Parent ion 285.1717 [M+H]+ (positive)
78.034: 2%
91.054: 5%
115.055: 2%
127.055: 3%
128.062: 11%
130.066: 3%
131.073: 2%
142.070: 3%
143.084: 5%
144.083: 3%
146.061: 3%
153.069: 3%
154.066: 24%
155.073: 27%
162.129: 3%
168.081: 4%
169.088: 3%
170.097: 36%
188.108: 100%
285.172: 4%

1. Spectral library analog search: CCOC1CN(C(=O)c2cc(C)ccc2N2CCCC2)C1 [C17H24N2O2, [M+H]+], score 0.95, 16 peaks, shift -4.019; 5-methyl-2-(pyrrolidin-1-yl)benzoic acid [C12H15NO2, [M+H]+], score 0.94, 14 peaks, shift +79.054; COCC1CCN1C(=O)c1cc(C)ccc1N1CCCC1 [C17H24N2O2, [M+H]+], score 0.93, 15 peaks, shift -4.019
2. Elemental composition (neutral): C16H20N4O
3. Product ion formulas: 188.108 C12H14NO+, 170.097 C12H12N+, 155.073 C11H9N+
4. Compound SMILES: Cc1ccc(N2CCCC2)c(C(=O)Nc2cc(C)n[nH]2)c1
5. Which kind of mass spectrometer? Bruker timsTOF Pro 2
6. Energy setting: 20/40/60 eV combined
7. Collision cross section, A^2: 171.6
